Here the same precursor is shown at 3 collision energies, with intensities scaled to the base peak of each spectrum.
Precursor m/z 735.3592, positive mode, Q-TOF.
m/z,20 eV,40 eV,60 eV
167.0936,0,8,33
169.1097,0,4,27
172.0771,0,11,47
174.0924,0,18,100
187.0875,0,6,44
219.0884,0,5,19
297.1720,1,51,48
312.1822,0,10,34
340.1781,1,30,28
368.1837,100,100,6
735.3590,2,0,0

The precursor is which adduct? [2M+H]+
Major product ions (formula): 368.1837 C18H22N7O2+, 169.1097 C7H13N4O+, 167.0936 C7H11N4O+
Based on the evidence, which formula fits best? C18H21N7O2
SMILES: CCc1ccccc1-n1cc(C(=O)N2CCCC(c3nc(=O)[nH][nH]3)C2)nn1
